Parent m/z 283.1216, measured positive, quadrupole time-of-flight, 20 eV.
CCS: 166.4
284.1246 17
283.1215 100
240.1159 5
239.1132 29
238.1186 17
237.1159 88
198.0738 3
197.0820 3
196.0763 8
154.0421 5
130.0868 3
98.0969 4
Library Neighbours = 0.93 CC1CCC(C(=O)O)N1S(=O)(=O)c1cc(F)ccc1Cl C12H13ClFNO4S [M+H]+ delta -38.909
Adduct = [M+H]+
Formula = C14H19ClN2O2
Fragments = 237.1159 C13H18ClN2+; 154.0421 C8H9ClN+; 98.0969 C6H12N+
Neutral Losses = CH2O2 (formic acid (or H2O + CO)) to 237.1159
Groups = carboxylic acid, tertiary amine, aniline nitrogen, benzene ring, piperazine, aryl chloride
Smiles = CCC(C(=O)O)N1CCN(c2ccc(Cl)cc2)CC1
